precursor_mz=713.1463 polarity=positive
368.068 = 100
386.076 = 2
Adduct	[2M+Na]+
Formula	C16H15N3O4S
Fragments	368.068 C16H15N3NaO4S+
Instrument	Bruker timsTOF Pro 2
Collision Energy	40 eV
Ccs	254.4
